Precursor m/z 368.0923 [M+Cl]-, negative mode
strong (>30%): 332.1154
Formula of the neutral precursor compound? C18H15N5O2
Key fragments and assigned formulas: 332.1154 C18H14N5O2-
Best-matching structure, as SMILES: Cc1ccn(-c2cccc(NC(=O)c3cc(-c4ccoc4)n[nH]3)c2)n1
MS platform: Orbitrap ID-X
CE: NCE 15%
